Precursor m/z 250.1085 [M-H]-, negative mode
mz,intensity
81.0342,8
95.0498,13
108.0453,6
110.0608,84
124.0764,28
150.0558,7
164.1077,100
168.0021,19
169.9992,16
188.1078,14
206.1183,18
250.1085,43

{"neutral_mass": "251.1158", "formula": "C13H17NO4", "fragments": "206.1183 C12H16NO2-, 188.1078 C12H14NO-, 164.1077 C10H14NO-, 150.0558 C8H8NO2-, 124.0764 C7H10NO-, 110.0608 C6H8NO-, 95.0498 C6H7O-, 81.0342 C5H5O-", "smiles": "C(=O)(O)C1CCCCN1C(=O)c1oc(C)cc1C", "instrument": "Orbitrap ID-X", "collision_energy": "NCE 30"}
